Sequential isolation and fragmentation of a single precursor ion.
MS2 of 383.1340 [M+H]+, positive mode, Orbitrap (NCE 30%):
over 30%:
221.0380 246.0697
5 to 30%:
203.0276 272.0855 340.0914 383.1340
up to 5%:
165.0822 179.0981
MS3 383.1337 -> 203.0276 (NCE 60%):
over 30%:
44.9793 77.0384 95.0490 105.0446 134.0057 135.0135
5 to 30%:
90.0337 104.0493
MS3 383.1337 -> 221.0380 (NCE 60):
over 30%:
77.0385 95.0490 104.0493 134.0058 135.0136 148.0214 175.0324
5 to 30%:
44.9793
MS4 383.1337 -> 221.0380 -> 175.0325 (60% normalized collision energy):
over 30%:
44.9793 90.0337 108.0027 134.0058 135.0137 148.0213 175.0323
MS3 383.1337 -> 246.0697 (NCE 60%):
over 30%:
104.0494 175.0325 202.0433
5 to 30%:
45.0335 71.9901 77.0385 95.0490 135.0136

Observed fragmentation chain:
C20H20FN4OS+ -(C10H13FN2)-> C10H7N2OS+
C20H20FN4OS+ -(C8H8FN)-> C12H12N3OS+
- Anyone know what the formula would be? C20H19FN4OS
- Inferred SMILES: O=C(c1csc(Nc2ccccc2)n1)N1CCN(c2ccccc2F)CC1
